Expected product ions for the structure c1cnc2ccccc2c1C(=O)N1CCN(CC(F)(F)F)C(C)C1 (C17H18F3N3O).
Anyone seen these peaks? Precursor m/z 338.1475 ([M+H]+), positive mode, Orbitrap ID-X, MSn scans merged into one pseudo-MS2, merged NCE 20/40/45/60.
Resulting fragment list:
{"masses": [51.0229, 77.0385, 95.0491, 103.0542, 105.0447, 129.0573, 130.0651, 143.0729, 144.0808, 158.0964, 171.0917, 180.0870, 181.0948, 185.1074, 199.0866, 338.1474],
 "heights": [4, 17, 15, 21, 3, 9, 100, 5, 7, 5, 12, 3, 8, 10, 15, 30]}
